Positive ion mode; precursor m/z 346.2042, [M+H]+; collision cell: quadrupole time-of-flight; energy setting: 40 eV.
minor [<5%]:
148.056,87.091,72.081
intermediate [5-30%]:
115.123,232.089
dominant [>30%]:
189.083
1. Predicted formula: C18H24FN5O
2. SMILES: CN1CCCN(C(=O)NC(c2cccc(F)c2)c2nccn2C)CC1
